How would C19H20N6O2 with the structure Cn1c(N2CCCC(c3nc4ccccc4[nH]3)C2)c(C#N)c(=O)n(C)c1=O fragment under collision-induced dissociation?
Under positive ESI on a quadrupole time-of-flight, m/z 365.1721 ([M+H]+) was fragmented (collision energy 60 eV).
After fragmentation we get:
m/e | I [%] | ion
:--- | :--- | :---
92.0503 | 16 | 
107.0247 | 48 | C5H3N2O+
119.0611 | 17 | C7H7N2+
131.0609 | 49 | C8H7N2+
132.0686 | 52 | C8H8N2+
145.0766 | 100 | C9H9N2+
156.0689 | 30 | C10H8N2+
157.0760 | 44 | C10H9N2+
158.0838 | 33 | C10H10N2+
169.0766 | 43 | C11H9N2+
170.0831 | 31 | C11H10N2+
171.0920 | 54 | C11H11N2+
172.0981 | 28 | 
183.0917 | 25 | C12H11N2+
185.1079 | 61 | C12H13N2+
228.1137 | 37 | 
CCS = 189.6
